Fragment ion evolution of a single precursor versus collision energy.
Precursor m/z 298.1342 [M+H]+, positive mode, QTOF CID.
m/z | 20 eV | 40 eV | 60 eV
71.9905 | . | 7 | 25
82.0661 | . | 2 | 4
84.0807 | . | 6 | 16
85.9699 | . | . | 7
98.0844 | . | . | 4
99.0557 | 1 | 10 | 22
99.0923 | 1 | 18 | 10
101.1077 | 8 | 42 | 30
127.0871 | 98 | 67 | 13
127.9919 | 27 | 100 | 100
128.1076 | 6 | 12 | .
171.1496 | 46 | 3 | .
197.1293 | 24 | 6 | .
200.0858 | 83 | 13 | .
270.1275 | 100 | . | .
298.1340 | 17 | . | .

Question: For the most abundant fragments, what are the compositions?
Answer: 197.1293 C10H17N2O2+, 171.1496 C9H19N2O+, 128.1076 C7H14NO+, 127.9919 C3H2N3OS+, 127.0871 C6H11N2O+, 101.1077 C5H13N2+, 99.0923 C5H11N2+, 99.0557 C4H7N2O+
Question: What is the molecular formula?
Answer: C12H19N5O2S
Question: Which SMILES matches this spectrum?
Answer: CC(C)C(=O)N1CCCN(C(=O)Nc2cnns2)CC1
